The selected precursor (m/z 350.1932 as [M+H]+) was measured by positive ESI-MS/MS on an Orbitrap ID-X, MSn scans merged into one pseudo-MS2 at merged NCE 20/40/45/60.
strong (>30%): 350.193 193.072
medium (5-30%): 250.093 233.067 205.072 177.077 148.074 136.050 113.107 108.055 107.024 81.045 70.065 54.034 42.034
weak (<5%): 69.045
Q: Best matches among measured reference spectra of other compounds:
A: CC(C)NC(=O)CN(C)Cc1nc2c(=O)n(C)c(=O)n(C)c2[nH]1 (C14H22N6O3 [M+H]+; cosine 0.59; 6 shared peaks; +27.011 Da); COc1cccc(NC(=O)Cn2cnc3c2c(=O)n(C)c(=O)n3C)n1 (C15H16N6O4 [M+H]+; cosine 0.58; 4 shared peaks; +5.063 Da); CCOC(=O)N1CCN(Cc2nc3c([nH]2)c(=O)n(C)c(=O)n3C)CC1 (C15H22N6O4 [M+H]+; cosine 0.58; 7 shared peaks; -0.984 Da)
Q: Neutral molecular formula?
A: C15H23N7O3
Q: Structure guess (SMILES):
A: C(c1nc2c(c(=O)n(C)c(=O)n2C)n1CC(N)=O)N1CCN(C)CC1
Q: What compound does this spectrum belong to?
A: 2-[1,3-dimethyl-8-[(4-methylpiperazin-1-yl)methyl]-2,6-dioxopurin-7-yl]acetamide
